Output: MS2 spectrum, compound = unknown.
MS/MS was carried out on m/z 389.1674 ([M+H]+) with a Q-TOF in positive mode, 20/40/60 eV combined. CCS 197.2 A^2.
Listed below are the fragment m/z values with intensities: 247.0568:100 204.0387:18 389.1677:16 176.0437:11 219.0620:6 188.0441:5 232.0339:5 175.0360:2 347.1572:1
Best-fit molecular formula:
C21H22F2N2O3
Proposed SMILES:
COc1ccc(-c2ccc(C(=O)N3CCC(NC(C)=O)CC3)c(F)c2)c(F)c1
